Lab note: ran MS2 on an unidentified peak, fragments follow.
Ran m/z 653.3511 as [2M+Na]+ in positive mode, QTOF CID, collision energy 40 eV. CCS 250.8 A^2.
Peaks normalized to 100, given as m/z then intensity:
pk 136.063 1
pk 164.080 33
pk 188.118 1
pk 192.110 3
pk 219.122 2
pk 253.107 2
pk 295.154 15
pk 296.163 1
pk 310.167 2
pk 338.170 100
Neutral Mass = 315.1808
Precursor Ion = C30H42N14NaO2+
Fragments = 338.170 C15H21N7NaO+, 164.080 C6H11N3NaO+
Formula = C15H21N7O
Rdbe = 9
Groups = amide, primary amine, benzene ring, pyrrolidine
Smiles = CCC(Nc1nnnn1-c1ccccc1)C(=O)N1CCC(N)C1
